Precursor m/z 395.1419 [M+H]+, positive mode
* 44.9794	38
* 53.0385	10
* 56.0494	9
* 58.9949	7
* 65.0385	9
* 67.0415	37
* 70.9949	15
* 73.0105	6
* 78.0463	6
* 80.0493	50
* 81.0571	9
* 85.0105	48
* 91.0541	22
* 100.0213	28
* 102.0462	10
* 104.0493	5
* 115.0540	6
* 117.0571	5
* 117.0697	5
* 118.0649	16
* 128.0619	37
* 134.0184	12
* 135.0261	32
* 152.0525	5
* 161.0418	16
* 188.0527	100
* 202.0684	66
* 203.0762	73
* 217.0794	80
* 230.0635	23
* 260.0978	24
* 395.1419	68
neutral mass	394.1351
candidate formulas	C22H22N2O3S (-1.2 ppm), C15H28ClN4O2PS (-3.3 ppm), C12H23N6O7P (-5.0 ppm); 74 CHNOPSFCl formulas within 5 ppm
formula	C22H22N2O3S
fragments	260.0978 C14H16N2OS+, 230.0635 C13H12NOS+, 217.0794 C12H13N2S+, 203.0762 C12H13NS+, 202.0684 C12H12NS+, 188.0527 C11H10NS+, 100.0213 C4H6NS+, 91.0541 C7H7+
groups	amide; ketone; benzene ring; thiazole
smiles	CC(=O)c1ccc(OCC(=O)NCc2sc(-c3ccccc3C)nc2C)cc1
instrument	Orbitrap ID-X, MSn scans merged into one pseudo-MS2
collision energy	NCE 20/40/45/60 merged
